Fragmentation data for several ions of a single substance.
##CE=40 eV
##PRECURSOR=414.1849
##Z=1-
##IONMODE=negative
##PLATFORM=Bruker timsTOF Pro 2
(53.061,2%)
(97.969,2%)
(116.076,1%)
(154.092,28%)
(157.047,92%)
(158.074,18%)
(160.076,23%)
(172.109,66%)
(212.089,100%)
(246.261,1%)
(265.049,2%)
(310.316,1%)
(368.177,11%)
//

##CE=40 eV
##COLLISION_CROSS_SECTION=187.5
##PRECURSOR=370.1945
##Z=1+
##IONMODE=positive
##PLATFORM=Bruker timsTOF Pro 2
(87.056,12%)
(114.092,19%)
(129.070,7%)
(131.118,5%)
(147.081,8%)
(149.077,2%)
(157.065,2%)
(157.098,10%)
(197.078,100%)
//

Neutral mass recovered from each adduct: 369.1867 from 414.1849 as [M+HCOO]-; 369.1872 from 370.1945 as [M+H]+.
{"formula": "C18H25F2N3O3", "fragments": "from the [M+HCOO]- precursor, 368.177 C18H24F2N3O3-; 212.089 C11H12F2NO-; 172.109 C7H14N3O2-; 160.076 C10H10NO-; 157.047 C8H7F2O-", "name": "3-[6-(difluoromethoxy)-1,2,3,4-tetrahydronaphthalen-1-yl]-1-[2-(morpholin-4-yl)ethyl]urea", "smiles": "O=C(NCCN1CCOCC1)NC1CCCc2cc(OC(F)F)ccc21"}
